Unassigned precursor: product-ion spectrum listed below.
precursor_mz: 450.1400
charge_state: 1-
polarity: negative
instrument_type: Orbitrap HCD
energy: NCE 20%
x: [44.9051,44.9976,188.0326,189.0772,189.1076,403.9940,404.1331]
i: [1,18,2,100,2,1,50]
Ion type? [M+HCOO]-
Give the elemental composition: C19H18F3N5O2
Best-matching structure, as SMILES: FC(F)(F)c1cccc(C(=O)NCCn2nc(-n3nc(C)cc3C)ccc2=O)c1
